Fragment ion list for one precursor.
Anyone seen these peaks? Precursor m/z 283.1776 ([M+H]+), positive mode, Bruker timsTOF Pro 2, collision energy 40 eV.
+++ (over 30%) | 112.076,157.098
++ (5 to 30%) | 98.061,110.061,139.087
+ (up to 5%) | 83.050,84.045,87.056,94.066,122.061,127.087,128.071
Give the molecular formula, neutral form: C13H22N4O3. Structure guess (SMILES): CCCCc1nc(CN2CCC(O)(C(N)=O)CC2)no1. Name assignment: 1-[(5-butyl-1,2,4-oxadiazol-3-yl)methyl]-4-hydroxypiperidine-4-carboxamide.
